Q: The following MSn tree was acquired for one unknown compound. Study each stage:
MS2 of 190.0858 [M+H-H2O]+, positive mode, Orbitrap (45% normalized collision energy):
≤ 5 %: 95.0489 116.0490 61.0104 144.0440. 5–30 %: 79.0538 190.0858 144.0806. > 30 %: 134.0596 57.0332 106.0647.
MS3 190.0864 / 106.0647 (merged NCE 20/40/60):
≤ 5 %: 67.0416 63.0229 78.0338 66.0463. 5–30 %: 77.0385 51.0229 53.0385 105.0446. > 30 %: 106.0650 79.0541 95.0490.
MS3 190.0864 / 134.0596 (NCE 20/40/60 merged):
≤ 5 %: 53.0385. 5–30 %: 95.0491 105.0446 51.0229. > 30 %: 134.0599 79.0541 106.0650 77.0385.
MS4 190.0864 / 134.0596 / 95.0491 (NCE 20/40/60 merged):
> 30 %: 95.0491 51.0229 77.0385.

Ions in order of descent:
C11H12NO2+, minus C4H4O2 gives C7H8N+
C11H12NO2+, minus C3H4O gives C8H8NO+, minus C2HN gives C6H7O+
{"formula": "C11H13NO3", "smiles": "CCC(=O)Nc1c(C)cccc1C(=O)O"}
